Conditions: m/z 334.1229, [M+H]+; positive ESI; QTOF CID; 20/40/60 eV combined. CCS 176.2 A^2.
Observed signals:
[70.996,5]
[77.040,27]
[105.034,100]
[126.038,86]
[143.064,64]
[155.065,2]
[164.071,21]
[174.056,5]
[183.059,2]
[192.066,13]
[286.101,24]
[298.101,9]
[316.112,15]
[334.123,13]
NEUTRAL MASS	333.1147
CANDIDATE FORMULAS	C11H22F2NO6P (+1.0 ppm), C8H21ClFN7O2S (+1.9 ppm), C16H19N3O3S (+2.7 ppm); 68 CHNOPSFCl formulas within 10 ppm
FORMULA	C16H19N3O3S
SMILES	CCc1nc(CNC(=O)C(CO)NC(=O)c2ccccc2)cs1
NAME	N-[(2-ethyl-1,3-thiazol-4-yl)methyl]-3-hydroxy-2-(phenylformamido)propanamide
